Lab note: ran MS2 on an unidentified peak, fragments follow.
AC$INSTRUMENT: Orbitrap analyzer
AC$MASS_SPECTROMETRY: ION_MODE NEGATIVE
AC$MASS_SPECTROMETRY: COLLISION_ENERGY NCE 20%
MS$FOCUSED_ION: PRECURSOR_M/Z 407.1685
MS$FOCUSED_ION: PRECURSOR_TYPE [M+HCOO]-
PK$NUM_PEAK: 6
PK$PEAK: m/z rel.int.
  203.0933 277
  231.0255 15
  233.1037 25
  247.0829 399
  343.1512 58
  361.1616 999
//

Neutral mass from [M+HCOO]-: 407.1685 - 44.9982 = 362.1703 Da.
Taking C16H22N6O4 from the 35 candidates at 5 ppm (+0.1 ppm error, RDBE 9).
Fragments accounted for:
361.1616 C16H21N6O4-, loss of formic acid from the adduct (CH2O2)
343.1512 C16H19N6O3-, loss of CH4O3
247.0829 C11H11N4O3-, loss of C6H12N2O3
203.0933 C10H11N4O-, loss of C7H12N2O5
The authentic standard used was protirelin, C16H22N6O4, SMILES c1nc[nH]c1CC(NC(=O)C1CCC(=O)N1)C(=O)N1CCCC1C(N)=O.
